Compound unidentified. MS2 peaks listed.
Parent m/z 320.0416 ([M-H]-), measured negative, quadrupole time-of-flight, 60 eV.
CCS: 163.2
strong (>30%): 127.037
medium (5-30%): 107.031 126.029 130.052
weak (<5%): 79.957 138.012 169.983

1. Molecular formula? C12H13F2NO5S
2. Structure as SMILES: O=C(O)C1COCCN1S(=O)(=O)Cc1cccc(F)c1F
